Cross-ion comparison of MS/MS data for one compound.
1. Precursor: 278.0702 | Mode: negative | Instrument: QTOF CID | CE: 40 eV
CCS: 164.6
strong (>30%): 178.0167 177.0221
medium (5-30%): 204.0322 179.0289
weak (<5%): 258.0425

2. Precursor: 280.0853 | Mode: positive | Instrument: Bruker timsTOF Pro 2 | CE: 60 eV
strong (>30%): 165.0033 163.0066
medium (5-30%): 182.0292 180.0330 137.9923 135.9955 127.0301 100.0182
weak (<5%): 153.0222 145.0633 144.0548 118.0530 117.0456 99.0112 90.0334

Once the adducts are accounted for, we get 279.0775 from 278.0702 as [M-H]-; 279.0780 from 280.0853 as [M+H]+.
FORMULA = C13H14ClN3O2
FRAGMENTS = from the [M+H]+ precursor, 180.0330 C8H7ClN3+, 163.0066 C8H4ClN2+
SMILES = OC1CC(Nc2ccc3cc(Cl)cnc3n2)CC1O
